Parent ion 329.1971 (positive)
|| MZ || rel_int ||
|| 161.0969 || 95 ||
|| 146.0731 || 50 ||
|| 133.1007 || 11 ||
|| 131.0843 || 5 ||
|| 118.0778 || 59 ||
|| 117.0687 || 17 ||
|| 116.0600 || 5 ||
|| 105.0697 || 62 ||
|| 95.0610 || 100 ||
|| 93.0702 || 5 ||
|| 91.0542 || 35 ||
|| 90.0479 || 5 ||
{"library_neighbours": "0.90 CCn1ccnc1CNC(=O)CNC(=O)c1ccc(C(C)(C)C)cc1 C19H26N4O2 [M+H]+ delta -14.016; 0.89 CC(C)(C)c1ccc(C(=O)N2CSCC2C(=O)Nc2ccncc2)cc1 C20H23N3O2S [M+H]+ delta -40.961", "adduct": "[M+H]+", "formula": "C18H24N4O2", "smiles": "CC(NC(=O)CNC(=O)c1ccc(C(C)(C)C)cc1)c1ncc[nH]1", "instrument": "Bruker timsTOF Pro 2", "collision_energy": "60 eV", "ccs": "189.0"}
